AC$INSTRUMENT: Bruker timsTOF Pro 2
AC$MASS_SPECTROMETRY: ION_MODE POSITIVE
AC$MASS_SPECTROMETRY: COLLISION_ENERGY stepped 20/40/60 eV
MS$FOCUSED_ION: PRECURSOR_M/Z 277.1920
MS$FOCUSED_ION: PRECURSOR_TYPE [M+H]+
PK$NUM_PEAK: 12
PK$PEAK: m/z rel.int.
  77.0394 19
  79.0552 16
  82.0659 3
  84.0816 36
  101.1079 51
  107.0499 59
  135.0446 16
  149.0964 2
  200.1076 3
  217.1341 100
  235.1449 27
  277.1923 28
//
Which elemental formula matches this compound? C16H24N2O2. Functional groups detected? amide; primary amine; benzene ring; pyrrolidine. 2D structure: CC(C)Oc1ccccc1CC(=O)N1CCC(CN)C1.
